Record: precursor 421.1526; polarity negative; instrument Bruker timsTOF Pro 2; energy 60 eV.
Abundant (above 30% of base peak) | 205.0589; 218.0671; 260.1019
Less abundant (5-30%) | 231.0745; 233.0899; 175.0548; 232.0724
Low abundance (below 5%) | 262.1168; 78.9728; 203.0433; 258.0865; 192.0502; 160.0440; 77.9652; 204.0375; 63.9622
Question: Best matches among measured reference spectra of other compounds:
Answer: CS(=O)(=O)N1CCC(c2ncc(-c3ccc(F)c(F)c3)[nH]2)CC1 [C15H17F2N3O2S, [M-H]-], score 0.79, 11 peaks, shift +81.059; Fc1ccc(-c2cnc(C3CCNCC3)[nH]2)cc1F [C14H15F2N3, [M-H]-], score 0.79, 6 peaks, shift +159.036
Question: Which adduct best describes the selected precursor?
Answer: [M-H]-
Question: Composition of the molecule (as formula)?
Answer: C20H24F2N4O2S
Question: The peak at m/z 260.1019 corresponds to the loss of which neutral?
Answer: C6H11NO2S
Question: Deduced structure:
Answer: O=S(=O)(N1CCC(c2ncc(-c3ccc(F)c(F)c3)[nH]2)CC1)N1CC2CCC1C2
